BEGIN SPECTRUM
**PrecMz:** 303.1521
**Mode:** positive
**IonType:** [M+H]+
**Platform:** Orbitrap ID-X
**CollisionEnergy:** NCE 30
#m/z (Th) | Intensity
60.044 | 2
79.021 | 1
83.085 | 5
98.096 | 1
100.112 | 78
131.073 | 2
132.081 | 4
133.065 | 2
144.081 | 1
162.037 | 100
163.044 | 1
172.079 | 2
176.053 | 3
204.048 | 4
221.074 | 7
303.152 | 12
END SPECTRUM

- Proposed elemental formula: C17H22N2OS
- Structure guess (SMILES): Cn1cc(SCC(=O)NC2CCCCC2)c2ccccc21
